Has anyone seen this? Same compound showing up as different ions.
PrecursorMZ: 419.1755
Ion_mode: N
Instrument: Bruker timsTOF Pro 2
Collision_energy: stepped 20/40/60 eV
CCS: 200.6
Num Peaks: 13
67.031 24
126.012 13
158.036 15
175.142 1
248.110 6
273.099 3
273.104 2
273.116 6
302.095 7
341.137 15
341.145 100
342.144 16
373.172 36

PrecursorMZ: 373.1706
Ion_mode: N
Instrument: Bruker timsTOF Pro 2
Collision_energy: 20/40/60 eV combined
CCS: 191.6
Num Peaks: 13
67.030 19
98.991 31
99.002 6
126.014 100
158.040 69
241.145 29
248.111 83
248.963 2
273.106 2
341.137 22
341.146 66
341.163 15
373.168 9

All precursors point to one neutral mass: 374.1773 from 419.1755 as [M+HCOO]-, 374.1779 from 373.1706 as [M-H]-.
Elemental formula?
C19H26N4O2S
Assign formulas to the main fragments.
from the [M+HCOO]- precursor, 373.172 C19H25N4O2S-; 341.145 C18H21N4OS-; 302.095 C15H16N3O2S-; 126.012 C4H4N3S-; 67.031 C3H3N2-
Top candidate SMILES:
COCCn1cnnc1SCC(=O)NC(C)c1ccc2c(c1)CCCC2
Identify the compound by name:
2-{[4-(2-methoxyethyl)-4H-1,2,4-triazol-3-yl]sulfanyl}-N-[1-(5,6,7,8-tetrahydronaphthalen-2-yl)ethyl]acetamide
